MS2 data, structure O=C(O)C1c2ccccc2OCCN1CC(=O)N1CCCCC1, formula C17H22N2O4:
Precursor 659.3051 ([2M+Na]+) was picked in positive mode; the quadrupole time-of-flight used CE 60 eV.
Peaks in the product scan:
LARGE | 228.064 313.153 341.147
MEDIUM | 150.088 184.073 269.127 279.147 297.157
CCS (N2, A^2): 255.6
